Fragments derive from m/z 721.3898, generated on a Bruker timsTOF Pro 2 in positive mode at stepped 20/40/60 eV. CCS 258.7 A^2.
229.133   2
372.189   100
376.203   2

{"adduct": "[2M+Na]+", "formula": "C18H27N3O4", "precursor_ion": "C36H54N6NaO8+", "fragments": "372.189 C18H27N3NaO4+", "smiles": "CCN1CC(CN(C)C(=O)NCC2COCCO2)Oc2ccccc21"}
